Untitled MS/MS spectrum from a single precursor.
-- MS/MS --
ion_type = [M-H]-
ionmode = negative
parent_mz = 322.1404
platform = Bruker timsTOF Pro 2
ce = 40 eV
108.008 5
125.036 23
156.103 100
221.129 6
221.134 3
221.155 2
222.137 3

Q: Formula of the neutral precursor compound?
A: C15H21N3O5
Q: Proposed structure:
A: Cn1c(=O)ccn(CC(=O)N2CCCC(CCC(=O)O)C2)c1=O
Q: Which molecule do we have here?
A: 3-{1-[2-(3-methyl-2,4-dioxo-1,2,3,4-tetrahydropyrimidin-1-yl)acetyl]piperidin-3-yl}propanoic acid
